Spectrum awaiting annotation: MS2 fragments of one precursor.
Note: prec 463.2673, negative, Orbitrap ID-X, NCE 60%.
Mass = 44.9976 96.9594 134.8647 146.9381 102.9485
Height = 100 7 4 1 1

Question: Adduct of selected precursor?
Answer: [M+HCOO]-
Question: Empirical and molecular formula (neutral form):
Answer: C21H34N6O3
Question: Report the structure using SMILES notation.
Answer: CCNc1cc(N2CCCC(CCC(=O)N3CCN(C(=O)OCC)CC3)C2)ncn1
